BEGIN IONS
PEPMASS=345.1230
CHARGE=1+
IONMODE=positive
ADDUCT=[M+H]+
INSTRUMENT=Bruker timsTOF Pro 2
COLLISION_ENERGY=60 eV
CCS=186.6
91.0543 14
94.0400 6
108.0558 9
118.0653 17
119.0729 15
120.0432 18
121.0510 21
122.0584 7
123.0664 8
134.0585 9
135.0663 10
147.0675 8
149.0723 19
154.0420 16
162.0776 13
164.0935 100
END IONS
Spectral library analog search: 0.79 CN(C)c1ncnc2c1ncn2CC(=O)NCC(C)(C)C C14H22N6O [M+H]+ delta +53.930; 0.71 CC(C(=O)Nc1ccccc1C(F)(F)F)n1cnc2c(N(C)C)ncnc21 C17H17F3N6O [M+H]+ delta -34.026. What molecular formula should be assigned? C16H17ClN6O. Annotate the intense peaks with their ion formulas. 164.0935 C7H10N5+; 121.0510 C5H5N4+; 120.0432 C7H6NO+. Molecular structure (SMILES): Cc1ccc(NC(=O)Cn2cnc3c(N(C)C)ncnc32)cc1Cl.
